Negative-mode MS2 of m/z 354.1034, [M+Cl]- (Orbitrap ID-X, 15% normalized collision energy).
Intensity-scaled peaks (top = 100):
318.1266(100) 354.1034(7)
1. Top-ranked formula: C18H22ClNO2
2. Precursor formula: C18H22Cl2NO2-
3. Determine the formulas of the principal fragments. 318.1266 C18H21ClNO2-
4. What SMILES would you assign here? C1(=O)CC2(C(=O)Nc3cccc(Cl)c3C)CCC1(C)C2(C)C
5. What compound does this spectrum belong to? N-(3-chloro-2-methylphenyl)-4,7,7-trimethyl-3-oxobicyclo[2.2.1]heptane-1-carboxamide
